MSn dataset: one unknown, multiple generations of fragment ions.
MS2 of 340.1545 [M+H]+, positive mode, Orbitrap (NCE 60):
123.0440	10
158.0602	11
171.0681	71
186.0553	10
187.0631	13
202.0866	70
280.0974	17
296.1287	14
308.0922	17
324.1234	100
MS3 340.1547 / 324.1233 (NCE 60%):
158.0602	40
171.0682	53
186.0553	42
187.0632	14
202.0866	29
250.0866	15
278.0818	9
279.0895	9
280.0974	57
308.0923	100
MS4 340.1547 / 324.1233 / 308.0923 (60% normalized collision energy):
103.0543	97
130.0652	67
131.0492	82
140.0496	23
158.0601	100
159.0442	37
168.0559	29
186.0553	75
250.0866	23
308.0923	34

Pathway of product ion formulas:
C20H22NO4+, minus CH4 gives C19H18NO4+, minus CH4 gives C18H14NO4+
Q: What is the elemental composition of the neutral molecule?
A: C20H21NO4
Q: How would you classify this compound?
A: Isoquinolines and derivatives / Benzylisoquinolines
Q: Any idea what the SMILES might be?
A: COc1ccc(Cc2nccc3cc(OC)c(OC)cc23)cc1OC
Q: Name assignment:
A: papaverine
Q: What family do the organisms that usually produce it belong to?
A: Papaveraceae
